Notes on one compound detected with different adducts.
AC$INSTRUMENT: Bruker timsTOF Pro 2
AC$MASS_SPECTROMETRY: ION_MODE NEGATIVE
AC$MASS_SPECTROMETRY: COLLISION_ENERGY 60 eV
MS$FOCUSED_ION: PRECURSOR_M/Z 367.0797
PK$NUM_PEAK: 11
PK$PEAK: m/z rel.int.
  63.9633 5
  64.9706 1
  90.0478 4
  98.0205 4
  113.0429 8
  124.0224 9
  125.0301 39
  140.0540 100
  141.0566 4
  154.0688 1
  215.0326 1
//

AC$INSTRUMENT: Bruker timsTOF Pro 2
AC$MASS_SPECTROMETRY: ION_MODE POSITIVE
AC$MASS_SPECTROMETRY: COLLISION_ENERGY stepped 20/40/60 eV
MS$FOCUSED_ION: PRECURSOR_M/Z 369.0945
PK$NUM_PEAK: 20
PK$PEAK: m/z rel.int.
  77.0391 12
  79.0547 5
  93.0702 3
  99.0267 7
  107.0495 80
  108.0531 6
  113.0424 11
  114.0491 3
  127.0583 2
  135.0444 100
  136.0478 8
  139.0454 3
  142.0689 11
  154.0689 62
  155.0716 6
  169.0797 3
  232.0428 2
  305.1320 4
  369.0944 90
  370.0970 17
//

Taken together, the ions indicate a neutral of 368.0870 from 367.0797 as [M-H]-, 368.0872 from 369.0945 as [M+H]+.
FORMULA: C16H20N2O4S2
FRAGMENTS: from the [M+H]+ precursor, 154.0689 C8H12NS+, 142.0689 C7H12NS+, 135.0444 C8H7O2+, 107.0495 C7H7O+, 77.0391 C6H5+
SMILES: CC(C)(C)c1csc(CNS(=O)(=O)Cc2ccc(C(=O)O)cc2)n1
